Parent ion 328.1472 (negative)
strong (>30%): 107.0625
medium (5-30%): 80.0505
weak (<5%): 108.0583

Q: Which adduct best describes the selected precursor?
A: [M-H]-
Q: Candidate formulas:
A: C18H20FN3O2 (+1.6 ppm), C15H21F2N3O3 (-1.9 ppm), C15H24ClF4N (+3.5 ppm), C21H19N3O (+5.1 ppm), C16H19F4N3 (+9.0 ppm); 39 CHNOPSFCl formulas within 10 ppm
Q: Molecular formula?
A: C18H20FN3O2
Q: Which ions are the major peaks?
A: 80.0505 C5H6N-
Q: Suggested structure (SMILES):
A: Cc1ccc(NC(=O)NCC2CCOC2c2ccc(F)cc2)cn1
Q: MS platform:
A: Bruker timsTOF Pro 2
Q: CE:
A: 60 eV
Q: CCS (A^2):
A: 182.6
